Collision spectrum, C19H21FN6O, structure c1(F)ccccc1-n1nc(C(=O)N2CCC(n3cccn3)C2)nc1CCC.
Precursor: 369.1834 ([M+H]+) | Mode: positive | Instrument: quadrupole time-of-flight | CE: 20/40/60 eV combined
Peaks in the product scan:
83.030 9
95.030 6
96.045 5
123.036 5
135.036 41
163.031 5
206.110 4
232.089 96
250.100 5
301.147 52
369.184 100
